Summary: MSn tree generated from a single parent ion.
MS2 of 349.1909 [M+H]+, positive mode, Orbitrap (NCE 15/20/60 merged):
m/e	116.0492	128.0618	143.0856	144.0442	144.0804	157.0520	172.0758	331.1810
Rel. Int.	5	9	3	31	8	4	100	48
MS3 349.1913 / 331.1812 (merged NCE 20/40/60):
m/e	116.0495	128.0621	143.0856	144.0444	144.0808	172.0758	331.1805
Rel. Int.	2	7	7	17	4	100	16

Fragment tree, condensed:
C22H25N2O2+, minus H2O gives C22H23N2O+
1. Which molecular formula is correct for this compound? C22H24N2O2
2. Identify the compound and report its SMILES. CCn1cc(C(=O)NCC2(C(O)c3ccccc3)CC2)c2ccccc21
